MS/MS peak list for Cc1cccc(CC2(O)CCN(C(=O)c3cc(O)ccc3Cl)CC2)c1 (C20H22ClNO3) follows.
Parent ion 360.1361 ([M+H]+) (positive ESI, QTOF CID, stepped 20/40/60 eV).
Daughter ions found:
Abundant (> 30 %)	154.9900 [C7H4ClO2+]; 342.1263 [C20H21ClNO2+]
Less abundant (5–30 %)	126.9951 [C6H4ClO+]; 99.0000 [C5H4Cl+]; 171.1174 [C13H15+]; 143.0858 [C11H11+]; 360.1373 [C20H23ClNO3+]
Low abundance (≤ 5 %)	128.0625 [C10H8+]; 72.9847; 184.0163 [C8H7ClNO2+]; 156.0938 [C12H12+]; 142.0771 [C11H10+]; 105.0703 [C8H9+]
